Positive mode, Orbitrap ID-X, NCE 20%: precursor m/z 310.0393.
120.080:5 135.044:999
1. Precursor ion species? [M+H]+
2. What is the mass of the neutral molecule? 309.0323
3. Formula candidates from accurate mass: C14H13ClNO3P (-0.4 ppm), C15H13Cl2NO2 (-1.0 ppm), C7H10F3NO9 (+4.1 ppm); 36 CHNOPSFCl formulas within 5 ppm
4. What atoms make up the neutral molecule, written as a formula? C15H13Cl2NO2
5. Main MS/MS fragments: 135.044 C8H7O2+
6. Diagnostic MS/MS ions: 135.044 = methylenedioxybenzyl or methoxybenzoyl
7. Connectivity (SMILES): c12cc(CNCc3cccc(Cl)c3Cl)ccc1OCO2
